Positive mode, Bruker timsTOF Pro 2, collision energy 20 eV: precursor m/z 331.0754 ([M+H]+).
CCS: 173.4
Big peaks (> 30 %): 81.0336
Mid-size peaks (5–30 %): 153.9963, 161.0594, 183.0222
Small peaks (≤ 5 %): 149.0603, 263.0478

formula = C16H14N2O4S
smiles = NC(=O)c1ccc(C(=O)N(Cc2ccco2)Cc2ccco2)s1
name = N2,N2-bis[(furan-2-yl)methyl]thiophene-2,5-dicarboxamide
